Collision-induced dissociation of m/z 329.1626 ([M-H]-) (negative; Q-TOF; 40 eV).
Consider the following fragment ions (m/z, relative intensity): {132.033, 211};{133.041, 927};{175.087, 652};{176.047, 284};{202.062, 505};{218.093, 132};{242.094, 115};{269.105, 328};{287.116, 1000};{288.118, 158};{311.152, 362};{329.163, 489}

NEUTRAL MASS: 330.1692
NEUTRAL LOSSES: H2O (water) to 311.152, C3H6 (propene) to 287.116
FORMULA: C17H22N4O3
SMILES: CC(C)n1c(=O)[nH]c2ccc(C(=O)NC3CCC(C(N)=O)C3)cc21
